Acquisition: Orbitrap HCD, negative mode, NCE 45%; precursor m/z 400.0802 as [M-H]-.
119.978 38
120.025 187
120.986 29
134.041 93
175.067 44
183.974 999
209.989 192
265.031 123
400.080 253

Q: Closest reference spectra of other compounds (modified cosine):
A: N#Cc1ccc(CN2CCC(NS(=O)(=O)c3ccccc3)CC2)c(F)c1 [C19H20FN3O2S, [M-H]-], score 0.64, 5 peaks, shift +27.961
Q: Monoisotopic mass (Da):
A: 401.0877
Q: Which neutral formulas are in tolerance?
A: C13H24ClF4NO2S2 (+0.4 ppm), C19H17ClFN5S (-0.6 ppm), C17H16N5O5P (-3.6 ppm); 92 CHNOPSFCl formulas within 5 ppm
Q: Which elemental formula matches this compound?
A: C19H17ClFN5S
Q: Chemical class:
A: Piperidines / Benzylpiperidines
Q: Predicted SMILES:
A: N#Cc1cc(CN2CCC(Nc3ncnc4sc(Cl)cc34)CC2)ccc1F
